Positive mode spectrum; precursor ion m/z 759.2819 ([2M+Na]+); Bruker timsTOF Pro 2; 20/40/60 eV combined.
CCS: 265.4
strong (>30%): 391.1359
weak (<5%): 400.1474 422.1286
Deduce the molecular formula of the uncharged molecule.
C17H19F3N4O2
